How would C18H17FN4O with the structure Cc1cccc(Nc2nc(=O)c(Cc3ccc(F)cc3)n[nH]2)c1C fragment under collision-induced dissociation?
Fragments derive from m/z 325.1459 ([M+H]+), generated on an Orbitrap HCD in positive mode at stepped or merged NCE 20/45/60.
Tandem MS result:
```text
109.0441 (28%)
145.0753 (7%)
147.0909 (25%)
158.0832 (4%)
174.0655 (4%)
201.1016 (5%)
229.1077 (5%)
325.1456 (100%)
```
